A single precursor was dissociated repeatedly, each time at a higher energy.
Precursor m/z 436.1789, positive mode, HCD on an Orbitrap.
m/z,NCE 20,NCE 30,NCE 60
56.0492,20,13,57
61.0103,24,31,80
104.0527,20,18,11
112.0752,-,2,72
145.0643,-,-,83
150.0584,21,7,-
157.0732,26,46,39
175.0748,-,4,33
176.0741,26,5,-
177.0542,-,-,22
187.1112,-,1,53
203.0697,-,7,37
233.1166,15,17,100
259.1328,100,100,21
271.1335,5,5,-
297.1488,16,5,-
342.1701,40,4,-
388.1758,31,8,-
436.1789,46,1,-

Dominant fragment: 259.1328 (C16H19O3+) at low energy, 233.1166 (C14H17O3+) at high energy.
{"adduct": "[M+H]+", "fragments": "388.1758 C21H26NO6+, 342.1701 C20H24NO4+, 259.1328 C16H19O3+, 233.1166 C14H17O3+, 203.0697 C12H11O3+, 187.1112 C13H15O+, 177.0542 C10H9O3+, 176.0741 C7H14NO2S+", "formula": "C22H29NO6S", "class": "Organic acids and derivatives / Carboxylic acids and derivatives", "smiles": "CCCCc1cc(=O)oc2c(C)c(OC(C)C(=O)NC(CCSC)C(=O)O)ccc12", "name": "EiM07-16990"}
